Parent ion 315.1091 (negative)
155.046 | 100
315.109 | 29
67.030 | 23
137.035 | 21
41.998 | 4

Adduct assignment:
[M-H]-
Candidate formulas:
C11H21FO9 (-1.8 ppm), C15H16N4O4 (-2.5 ppm), C14H24Cl2F2O (-2.7 ppm), C14H19F2N2O2P (+3.7 ppm); 24 CHNOPSFCl formulas within 5 ppm
Deduce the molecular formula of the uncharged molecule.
C15H16N4O4
Output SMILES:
O=C(CN1C(=O)CCC1=O)NCC(c1ccco1)n1cccn1
Which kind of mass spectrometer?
Orbitrap ID-X
Which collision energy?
20% (normalized)
